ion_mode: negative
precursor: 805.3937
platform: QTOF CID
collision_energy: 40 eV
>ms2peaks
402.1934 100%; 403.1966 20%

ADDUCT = [2M-H]-
FORMULA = C23H25N5O2
FRAGMENTS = 402.1934 C23H24N5O2-
RDBE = 14
